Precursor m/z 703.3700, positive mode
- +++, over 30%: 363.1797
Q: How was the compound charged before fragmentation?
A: [2M+Na]+
Q: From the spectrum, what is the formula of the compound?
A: C19H24N4O2
Q: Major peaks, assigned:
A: 363.1797 C19H24N4NaO2+
Q: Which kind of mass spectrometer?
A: Bruker timsTOF Pro 2
Q: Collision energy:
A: 20/40/60 eV combined
Q: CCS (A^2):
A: 265.3
